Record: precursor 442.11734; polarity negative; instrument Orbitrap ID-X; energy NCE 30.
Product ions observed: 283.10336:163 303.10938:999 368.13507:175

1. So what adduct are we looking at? [M-H]-
2. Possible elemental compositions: C21H22FN5OS2 (-0.8 ppm), C18H23FN3O7P (-2.6 ppm), C11H23ClF4N7O3P (+4.9 ppm); 124 CHNOPSFCl formulas within 5 ppm
3. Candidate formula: C21H22FN5OS2
4. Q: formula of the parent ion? C21H21FN5OS2-
5. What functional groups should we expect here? amide, aniline nitrogen, thioether, benzene ring, piperazine, thiophene, pyrimidine
6. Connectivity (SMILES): O=C(CSc1cc(N2CCN(c3ccccc3F)CC2)ncn1)NCc1cccs1
